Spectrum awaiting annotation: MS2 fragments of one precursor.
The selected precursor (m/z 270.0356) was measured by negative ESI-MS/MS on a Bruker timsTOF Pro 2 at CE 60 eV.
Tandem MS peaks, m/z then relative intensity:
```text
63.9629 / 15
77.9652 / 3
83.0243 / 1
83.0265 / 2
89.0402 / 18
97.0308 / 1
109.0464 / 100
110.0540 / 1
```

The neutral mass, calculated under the [M-H]- assumption, is 270.0356 + 1.0073 = 271.0429 Da.
Neutral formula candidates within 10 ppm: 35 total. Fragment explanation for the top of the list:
C10H10FN3O3S +0.7 ppm, 100%
C7H11F2N3O4S -3.5 ppm, 100%
C7H8F3N3O5 +4.7 ppm, 87%
C8H15FNO4PS -5.4 ppm, 99%
Tied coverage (C10H10FN3O3S / C7H11F2N3O4S). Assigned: C10H10FN3O3S | +0.7 ppm | RDBE 7
Diagnostic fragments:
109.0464 C7H6F-, loss of C3H3N3O3S
89.0402 C7H5-, loss of C3H4FN3O3S
77.9652 NO2S-, loss of C10H9FN2O
63.9629 O2S-, loss of C10H9FN3O
Structural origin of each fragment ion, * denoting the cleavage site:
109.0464 *Cc1cccc(F)c1
89.0402 *Cc1cccc(*)c1
77.9652 *NS(*)(=O)=O
Taken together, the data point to Cc1nc(NS(=O)(=O)Cc2cccc(F)c2)no1 (C10H10FN3O3S).
